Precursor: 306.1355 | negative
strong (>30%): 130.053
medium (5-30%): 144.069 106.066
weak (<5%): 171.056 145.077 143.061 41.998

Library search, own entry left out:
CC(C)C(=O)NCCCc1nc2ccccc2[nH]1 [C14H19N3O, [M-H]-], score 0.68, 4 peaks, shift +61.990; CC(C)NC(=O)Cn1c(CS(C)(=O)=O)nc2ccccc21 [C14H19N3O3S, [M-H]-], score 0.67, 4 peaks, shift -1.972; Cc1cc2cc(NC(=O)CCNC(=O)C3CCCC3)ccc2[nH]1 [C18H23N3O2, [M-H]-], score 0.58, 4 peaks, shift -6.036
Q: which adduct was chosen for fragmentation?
[M-H]-
Formula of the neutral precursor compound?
C17H17N5O
What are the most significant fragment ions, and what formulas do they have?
130.053 C8H6N2-, 106.066 C7H8N-
Annotated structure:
Cc1cn(-c2ccc(NC(=O)Nc3ccccc3C)cc2)nn1
What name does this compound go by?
DDX3-IN-1
Instrument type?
Orbitrap ID-X
CE:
60% (normalized)
